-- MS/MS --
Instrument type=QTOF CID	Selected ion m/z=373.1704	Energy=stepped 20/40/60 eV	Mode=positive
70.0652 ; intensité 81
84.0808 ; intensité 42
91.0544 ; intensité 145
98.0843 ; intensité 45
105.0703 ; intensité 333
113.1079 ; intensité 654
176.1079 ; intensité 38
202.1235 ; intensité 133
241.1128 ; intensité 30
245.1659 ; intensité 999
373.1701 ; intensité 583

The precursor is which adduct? [M+H]+
So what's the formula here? C19H24N4O2S
Structure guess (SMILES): CC(C(=O)Nc1nccs1)N1CCN(C(=O)CCc2ccccc2)CC1
